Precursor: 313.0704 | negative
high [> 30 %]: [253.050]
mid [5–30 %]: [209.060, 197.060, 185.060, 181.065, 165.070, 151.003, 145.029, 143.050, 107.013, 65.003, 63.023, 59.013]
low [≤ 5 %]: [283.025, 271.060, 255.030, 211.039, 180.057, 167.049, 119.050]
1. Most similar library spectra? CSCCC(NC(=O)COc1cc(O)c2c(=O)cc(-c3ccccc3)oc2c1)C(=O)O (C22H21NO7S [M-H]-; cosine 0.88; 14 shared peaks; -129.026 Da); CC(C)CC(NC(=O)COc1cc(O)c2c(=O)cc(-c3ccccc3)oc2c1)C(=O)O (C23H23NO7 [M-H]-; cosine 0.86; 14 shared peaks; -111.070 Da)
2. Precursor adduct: [M-H]-
3. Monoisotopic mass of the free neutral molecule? 314.0790
4. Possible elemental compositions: C9H17F2N4O2PS (-0.4 ppm), C9H15F5O6 (-3.8 ppm), C17H14O6 (-4.3 ppm); 38 CHNOPSFCl formulas within 5 ppm
5. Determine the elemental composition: C17H14O6
6. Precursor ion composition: C17H13O6-
7. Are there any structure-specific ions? 59.013 = acetate or sugar cross-ring ion
8. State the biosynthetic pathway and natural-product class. Shikimates and Phenylpropanoids; Flavonoids
9. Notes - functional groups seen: ester; ketone; phenol; benzene ring
10. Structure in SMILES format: C1(=O)c2c(O)cc(O)cc2OC(c2ccccc2)C1OC(C)=O
11. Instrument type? Orbitrap ID-X
12. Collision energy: NCE 60%
